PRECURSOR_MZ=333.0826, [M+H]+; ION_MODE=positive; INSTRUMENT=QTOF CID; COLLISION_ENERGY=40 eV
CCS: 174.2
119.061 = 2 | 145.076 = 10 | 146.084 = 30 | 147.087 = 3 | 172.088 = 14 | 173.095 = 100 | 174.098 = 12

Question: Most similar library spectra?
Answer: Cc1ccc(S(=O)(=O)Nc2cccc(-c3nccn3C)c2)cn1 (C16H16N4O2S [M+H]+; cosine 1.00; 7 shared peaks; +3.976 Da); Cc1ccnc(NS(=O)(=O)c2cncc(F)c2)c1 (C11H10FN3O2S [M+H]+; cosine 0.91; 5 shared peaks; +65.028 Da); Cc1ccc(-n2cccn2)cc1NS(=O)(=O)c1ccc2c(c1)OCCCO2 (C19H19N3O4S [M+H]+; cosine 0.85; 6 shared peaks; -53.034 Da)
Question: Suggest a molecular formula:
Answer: C15H13FN4O2S
Question: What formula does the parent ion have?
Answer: C15H14FN4O2S+
Question: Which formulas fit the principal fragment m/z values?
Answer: 145.076 C9H9N2+
Question: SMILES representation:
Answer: Cn1ccnc1-c1cccc(NS(=O)(=O)c2cncc(F)c2)c1
Question: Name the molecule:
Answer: 5-fluoro-N-[3-(1-methyl-1H-imidazol-2-yl)phenyl]pyridine-3-sulfonamide
